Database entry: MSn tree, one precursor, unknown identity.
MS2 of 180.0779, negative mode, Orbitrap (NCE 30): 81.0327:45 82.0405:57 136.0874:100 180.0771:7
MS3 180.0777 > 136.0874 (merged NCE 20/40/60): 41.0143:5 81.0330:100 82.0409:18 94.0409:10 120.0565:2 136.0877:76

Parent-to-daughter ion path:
C8H10N3O2- -(CO2)-> C7H10N3-
- Which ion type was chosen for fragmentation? [M-H]-
- Deduce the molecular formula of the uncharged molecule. C8H11N3O2
- Deduced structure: O=C(O)C1CCc2nncn2CC1
